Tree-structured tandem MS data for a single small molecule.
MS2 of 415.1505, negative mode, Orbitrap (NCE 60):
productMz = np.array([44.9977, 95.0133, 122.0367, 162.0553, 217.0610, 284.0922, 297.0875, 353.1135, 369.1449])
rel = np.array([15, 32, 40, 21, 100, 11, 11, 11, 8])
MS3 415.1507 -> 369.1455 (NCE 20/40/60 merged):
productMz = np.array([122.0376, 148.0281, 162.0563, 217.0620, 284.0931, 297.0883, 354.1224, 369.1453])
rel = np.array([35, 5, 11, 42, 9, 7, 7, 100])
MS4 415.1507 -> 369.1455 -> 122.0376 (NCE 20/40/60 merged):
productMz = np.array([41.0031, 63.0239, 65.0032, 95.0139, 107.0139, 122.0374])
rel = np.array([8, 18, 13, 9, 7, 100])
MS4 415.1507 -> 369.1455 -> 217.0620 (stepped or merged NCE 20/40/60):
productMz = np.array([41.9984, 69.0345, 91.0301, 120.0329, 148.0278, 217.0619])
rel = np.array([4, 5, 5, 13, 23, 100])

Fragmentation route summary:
C21H23N2O7- -(CH2O2)-> C20H21N2O5- -(C13H15N2O3)-> C7H6O2-
C21H23N2O7- -(CH2O2)-> C20H21N2O5- -(C9H12O2)-> C11H9N2O3-
Question: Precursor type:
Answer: [M+HCOO]-
Question: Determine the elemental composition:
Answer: C20H22N2O5
Question: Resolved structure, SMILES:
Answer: COc1cc(OC)cc(C(=O)Nc2ccc(N3CCCC3=O)c(OC)c2)c1
